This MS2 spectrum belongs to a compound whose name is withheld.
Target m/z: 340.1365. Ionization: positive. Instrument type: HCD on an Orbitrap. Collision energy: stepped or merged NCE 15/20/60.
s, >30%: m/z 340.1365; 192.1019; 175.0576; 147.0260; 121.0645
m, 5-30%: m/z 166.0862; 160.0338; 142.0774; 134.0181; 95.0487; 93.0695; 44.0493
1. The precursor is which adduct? [M+H]+
2. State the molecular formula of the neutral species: C20H21NO2S
3. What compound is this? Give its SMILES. CC(Cc1csc2ccccc12)NC(=O)C(C)Oc1ccccc1
4. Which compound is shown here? N-[1-(1-benzothiophen-3-yl)propan-2-yl]-2-phenoxypropanamide
